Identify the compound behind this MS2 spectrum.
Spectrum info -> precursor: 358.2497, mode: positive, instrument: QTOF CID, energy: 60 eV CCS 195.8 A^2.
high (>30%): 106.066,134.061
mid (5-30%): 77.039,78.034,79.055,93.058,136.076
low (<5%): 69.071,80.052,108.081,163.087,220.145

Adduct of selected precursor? [M+H]+
Proposed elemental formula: C21H31N3O2
Proposed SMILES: C1(CC(=O)NC2CCN(C(=O)c3cncc(CC)c3)C2)CCCC(C)C1
